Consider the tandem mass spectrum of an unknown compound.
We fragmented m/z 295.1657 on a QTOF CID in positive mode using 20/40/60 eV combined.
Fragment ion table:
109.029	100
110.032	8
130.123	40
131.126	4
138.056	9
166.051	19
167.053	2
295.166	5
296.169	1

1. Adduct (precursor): [M+H]+
2. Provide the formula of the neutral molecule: C15H22N2O4
3. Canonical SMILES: CCN(CC1CCOC1)C(=O)CNC(=O)c1ccoc1C
